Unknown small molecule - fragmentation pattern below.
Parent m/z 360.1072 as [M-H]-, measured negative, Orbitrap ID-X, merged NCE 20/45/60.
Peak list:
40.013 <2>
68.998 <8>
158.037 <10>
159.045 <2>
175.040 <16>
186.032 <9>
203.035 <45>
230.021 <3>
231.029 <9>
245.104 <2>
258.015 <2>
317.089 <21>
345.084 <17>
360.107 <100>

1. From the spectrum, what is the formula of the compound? C18H19NO7
2. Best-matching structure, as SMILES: c1(CC(=O)N2CCOCC2)c(C)c2cc(OC)c(O)c(C=O)c2oc1=O
